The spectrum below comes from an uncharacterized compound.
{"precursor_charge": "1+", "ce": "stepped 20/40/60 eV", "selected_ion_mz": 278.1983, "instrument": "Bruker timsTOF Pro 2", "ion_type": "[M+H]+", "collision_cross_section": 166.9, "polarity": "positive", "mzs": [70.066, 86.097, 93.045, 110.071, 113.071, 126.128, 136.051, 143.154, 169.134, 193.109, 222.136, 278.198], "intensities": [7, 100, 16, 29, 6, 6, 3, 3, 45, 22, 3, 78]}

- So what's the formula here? C14H23N5O
- Structure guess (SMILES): CC(C)(C)N1CCC1CNC(=O)NCc1cnccn1
